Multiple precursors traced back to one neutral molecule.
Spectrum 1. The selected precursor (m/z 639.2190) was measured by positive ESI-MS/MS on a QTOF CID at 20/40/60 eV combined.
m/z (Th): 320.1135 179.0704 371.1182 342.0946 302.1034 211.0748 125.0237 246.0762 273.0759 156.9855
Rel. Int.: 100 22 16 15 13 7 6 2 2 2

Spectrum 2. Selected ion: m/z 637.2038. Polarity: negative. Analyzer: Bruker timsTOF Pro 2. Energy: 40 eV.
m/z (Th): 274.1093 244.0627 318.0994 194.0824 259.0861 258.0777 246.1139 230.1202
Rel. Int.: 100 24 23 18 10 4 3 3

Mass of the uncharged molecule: 319.1059 from 639.2190 as [2M+H]+, 319.1055 from 637.2038 as [2M-H]-.
Formula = C16H17NO6
Fragments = from the [2M-H]- precursor, 318.0994 C16H16NO6-; 274.1093 C15H16NO4-; 258.0777 C14H12NO4-; 244.0627 C13H10NO4-; 194.0824 C10H12NO3-
Smiles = COc1cc(C(=O)NCc2ccc(C(=O)O)o2)cc(OC)c1C
